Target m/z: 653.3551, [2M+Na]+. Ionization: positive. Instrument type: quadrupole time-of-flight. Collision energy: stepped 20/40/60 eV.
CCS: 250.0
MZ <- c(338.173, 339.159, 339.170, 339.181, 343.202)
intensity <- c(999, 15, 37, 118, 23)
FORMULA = C19H25NO3
